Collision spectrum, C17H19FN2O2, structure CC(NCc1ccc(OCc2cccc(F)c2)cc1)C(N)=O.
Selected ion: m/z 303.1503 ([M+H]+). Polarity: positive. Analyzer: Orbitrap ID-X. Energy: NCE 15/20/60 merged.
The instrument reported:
{215.0867: 640; 109.0445: 999; 83.0288: 31}
